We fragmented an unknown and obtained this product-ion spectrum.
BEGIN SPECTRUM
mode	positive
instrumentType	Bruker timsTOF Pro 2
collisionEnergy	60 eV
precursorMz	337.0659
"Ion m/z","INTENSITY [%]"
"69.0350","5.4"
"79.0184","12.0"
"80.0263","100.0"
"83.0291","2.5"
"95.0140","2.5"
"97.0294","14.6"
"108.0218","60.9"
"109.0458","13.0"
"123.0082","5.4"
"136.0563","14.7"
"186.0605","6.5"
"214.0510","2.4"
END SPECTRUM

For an [M+H]+ ion, the uncharged species has mass 337.0659 - 1.0073 = 336.0586 Da.
Mass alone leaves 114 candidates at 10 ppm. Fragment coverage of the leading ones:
C14H11F2N4O2P -0.4 ppm, 100%
C13H7F3N6O2 +1.1 ppm, 100%
C12H14F2N2O5S -1.6 ppm, 100%
C15H13FN2O4S +1.8 ppm, 100%
Same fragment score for C15H13FN2O4S and C13H7F3N6O2; reported formula C15H13FN2O4S (error +1.8 ppm, RDBE 10).
Diagnostic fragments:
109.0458 C7H6F+, loss of C8H8N2O4S; fluorobenzyl
79.0184 C5H3O+, loss of C10H11FN2O3S
69.0350 C4H5O+, loss of C11H9FN2O3S
Here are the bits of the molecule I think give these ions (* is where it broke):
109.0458 *c1ccc(F)c(C)c1
79.0184 *Cc1ccc(*)o1
69.0350 *c1ccc(*)o1
All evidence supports C15H13FN2O4S with the connectivity n1oc(-c2ccc(CS(C)(=O)=O)o2)nc1-c1ccc(F)c(C)c1.
